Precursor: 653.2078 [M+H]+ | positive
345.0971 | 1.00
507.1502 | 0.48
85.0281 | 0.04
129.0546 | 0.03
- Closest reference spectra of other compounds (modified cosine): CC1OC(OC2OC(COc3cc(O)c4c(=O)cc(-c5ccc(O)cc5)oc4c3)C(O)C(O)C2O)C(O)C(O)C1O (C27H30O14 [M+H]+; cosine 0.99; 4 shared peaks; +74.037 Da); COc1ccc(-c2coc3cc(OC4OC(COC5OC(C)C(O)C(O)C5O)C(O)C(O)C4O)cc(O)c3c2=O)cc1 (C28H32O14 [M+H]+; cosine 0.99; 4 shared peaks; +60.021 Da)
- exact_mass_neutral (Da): 652.2003
- Anyone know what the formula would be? C30H36O16
- Which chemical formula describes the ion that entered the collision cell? C30H37O16+
- For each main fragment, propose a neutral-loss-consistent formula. 507.1502 C24H27O12+; 345.0971 C18H17O7+; 85.0281 C4H5O2+
- So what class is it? Flavonoids / Flavonoid glycosides
- Annotation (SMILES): COc1cc(-c2cc(=O)c3c(O)cc(OC4OC(COC5OC(C)C(O)C(O)C5O)C(O)C(O)C4O)cc3o2)cc(OC)c1OC
- Instrument: Orbitrap ID-X
- CE: 20% (normalized)
